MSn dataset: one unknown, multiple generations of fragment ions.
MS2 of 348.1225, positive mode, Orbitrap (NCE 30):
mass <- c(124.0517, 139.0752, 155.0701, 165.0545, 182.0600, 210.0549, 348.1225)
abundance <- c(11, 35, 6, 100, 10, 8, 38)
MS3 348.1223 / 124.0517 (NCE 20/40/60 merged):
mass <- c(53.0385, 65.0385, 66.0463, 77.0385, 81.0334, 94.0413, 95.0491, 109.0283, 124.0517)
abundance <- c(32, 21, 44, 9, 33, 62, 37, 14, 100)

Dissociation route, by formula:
C21H18NO4+, minus C14H10NO2 gives C7H8O2+
Selected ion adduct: [M+H]+. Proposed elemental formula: C21H17NO4. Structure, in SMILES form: COc1cc(OC)cc(C(=O)Nc2ccc3c(c2)oc2ccccc23)c1.
